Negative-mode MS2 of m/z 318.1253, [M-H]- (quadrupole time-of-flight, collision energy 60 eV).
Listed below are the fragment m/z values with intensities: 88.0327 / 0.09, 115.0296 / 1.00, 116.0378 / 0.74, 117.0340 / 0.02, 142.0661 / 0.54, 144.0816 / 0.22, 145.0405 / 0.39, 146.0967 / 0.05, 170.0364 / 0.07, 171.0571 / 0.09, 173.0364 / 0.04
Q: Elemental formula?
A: C19H17N3O2
Q: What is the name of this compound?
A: 3-(7-methyl-1,2,3,4-tetrahydroquinoline-1-carbonyl)-1,4-dihydrocinnolin-4-one
Q: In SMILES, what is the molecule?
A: Cc1ccc2c(c1)N(C(=O)c1n[nH]c3ccccc3c1=O)CCC2
